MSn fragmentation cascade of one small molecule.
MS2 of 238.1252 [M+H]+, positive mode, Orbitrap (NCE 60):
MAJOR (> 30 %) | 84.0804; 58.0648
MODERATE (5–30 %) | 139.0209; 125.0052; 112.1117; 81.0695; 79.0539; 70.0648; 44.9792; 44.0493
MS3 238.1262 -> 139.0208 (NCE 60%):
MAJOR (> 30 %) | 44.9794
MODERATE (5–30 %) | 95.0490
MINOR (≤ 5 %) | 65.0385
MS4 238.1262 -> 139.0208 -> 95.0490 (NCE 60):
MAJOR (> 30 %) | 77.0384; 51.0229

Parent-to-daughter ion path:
C13H20NOS+ -(C6H13N)-> C7H7OS+ -(CS)-> C6H7O+
{"formula": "C13H19NOS", "class": "Organosulfur compounds > Thioethers > Aryl thioethers", "smiles": "CN1CCCC1CCSc1ccc(O)cc1"}
